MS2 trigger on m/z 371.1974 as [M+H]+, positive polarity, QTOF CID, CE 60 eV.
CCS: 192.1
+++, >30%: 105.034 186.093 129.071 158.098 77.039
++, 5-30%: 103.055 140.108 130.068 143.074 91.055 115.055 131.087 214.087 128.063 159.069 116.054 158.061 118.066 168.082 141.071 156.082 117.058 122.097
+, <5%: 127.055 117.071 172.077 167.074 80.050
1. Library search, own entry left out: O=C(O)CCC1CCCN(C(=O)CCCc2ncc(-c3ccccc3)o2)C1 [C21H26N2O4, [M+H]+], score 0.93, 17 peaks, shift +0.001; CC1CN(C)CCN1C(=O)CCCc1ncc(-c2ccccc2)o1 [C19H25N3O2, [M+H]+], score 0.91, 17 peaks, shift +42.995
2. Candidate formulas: C14H23F5N6 (-0.8 ppm), C21H26N2O4 (+2.3 ppm), C16H32F2N2OS2 (-6.2 ppm), C15H31ClN2O6 (+8.3 ppm); 59 CHNOPSFCl formulas within 10 ppm
3. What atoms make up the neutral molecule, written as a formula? C21H26N2O4
4. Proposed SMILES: O=C(O)CCC1CCCCN1C(=O)CCCc1ncc(-c2ccccc2)o1
